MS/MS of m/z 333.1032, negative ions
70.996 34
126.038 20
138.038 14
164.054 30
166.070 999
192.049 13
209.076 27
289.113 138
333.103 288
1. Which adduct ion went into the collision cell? [M-H]-
2. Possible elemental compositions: C8H24ClN6O2PS (-0.8 ppm), C15H18N4O3S (+1.5 ppm), C9H19N8O2PS (+4.6 ppm), C14H22O7S (+5.5 ppm), C8H21ClFN6O3P (+5.8 ppm); 77 CHNOPSFCl formulas within 10 ppm
3. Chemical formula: C15H18N4O3S
4. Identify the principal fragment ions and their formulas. 289.113 C14H17N4OS-; 166.070 C9H12NS-; 164.054 C9H10NS-
5. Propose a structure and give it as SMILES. O=C(O)Cn1ccc(NC(=O)Cc2csc(C3CCCC3)n2)n1
6. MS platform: Bruker timsTOF Pro 2
7. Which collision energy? 20/40/60 eV combined
8. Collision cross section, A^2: 181.1
